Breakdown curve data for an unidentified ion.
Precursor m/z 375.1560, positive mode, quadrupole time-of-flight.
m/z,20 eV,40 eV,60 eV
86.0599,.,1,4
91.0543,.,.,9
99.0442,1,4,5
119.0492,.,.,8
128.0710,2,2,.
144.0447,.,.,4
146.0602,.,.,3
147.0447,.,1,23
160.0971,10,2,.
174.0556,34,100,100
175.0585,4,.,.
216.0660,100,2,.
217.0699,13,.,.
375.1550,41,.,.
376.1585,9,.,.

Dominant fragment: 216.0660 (C12H10NO3+) at low energy, 174.0556 (C10H8NO2+) at high energy.
{"adduct": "[M+H]+", "formula": "C19H22N2O6", "smiles": "COC(=O)CC1CN(C(=O)CCN2C(=O)c3ccc(C)cc3C2=O)CCO1"}
